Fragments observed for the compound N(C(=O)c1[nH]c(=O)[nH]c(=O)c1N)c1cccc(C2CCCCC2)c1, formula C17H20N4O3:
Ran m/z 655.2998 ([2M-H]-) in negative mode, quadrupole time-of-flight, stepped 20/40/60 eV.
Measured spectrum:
126.030 17 C4H4N3O2-
241.110 3 C13H13N4O-
284.141 15 C16H18N3O2-
327.147 100 C17H19N4O3-
CCS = 263.3
